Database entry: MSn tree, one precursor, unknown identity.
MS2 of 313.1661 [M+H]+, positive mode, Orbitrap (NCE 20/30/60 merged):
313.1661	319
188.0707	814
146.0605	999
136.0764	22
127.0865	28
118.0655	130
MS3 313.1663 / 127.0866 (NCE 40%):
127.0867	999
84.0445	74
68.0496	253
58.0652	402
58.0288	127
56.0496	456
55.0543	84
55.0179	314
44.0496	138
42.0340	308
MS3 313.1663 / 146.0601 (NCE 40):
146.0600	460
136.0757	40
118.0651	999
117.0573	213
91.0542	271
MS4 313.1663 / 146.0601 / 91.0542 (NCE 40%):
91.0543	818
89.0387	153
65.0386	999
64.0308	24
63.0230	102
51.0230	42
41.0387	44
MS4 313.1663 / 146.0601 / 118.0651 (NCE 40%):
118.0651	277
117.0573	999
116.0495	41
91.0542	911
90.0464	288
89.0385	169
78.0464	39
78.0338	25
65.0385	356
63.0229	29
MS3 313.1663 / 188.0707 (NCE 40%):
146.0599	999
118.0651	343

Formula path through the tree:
C17H21N4O2+, minus C8H13N3O gives C9H8NO+, minus C2HNO gives C7H7+
C17H21N4O2+, minus C8H13N3O gives C9H8NO+, minus CO gives C8H8N+
C17H21N4O2+, minus C6H11N3 gives C11H10NO2+
Formula: C17H20N4O2
Smiles: c1c(C(=O)Nc2c(C)c(C)nn2C)ccc2c1CCN2C(C)=O
